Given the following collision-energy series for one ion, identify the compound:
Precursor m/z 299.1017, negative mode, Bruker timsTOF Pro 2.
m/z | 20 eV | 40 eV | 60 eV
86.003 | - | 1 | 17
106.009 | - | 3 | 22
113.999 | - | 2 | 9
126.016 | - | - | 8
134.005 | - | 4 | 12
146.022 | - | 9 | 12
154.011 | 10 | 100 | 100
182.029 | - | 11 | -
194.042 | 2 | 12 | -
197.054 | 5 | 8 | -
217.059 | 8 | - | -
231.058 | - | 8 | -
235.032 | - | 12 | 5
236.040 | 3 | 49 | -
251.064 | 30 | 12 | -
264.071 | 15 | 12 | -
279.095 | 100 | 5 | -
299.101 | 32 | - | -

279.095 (C14H13F2N2O2-) rules the low-energy spectrum, and 154.011 (C7H2F2NO-) rules the high-energy one.
What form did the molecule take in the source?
[M-H]-
Which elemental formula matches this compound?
C14H15F3N2O2
Enter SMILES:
CN(CC(=O)Nc1ccc(F)c(F)c1F)C(=O)C1CCC1
